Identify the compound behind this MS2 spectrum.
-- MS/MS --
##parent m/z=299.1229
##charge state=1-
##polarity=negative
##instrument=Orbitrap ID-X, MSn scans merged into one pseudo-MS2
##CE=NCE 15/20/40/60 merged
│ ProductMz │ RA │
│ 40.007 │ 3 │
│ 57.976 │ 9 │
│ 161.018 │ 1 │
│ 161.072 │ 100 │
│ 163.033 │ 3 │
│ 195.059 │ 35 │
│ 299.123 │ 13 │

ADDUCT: [M-H]-
NEUTRAL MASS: 300.1296
PRECURSOR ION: C17H19N2OS-
FRAGMENTS: 195.059 C9H11N2OS-, 163.033 C8H7N2S-, 57.976 CNS-
FORMULA: C17H20N2OS
GROUPS: methoxy; benzene ring
NAME: Thiourea, 1-(2-methoxybenzyl)-3-phenethyl-
SMILES: COc1ccccc1CNC(=S)NCCc1ccccc1
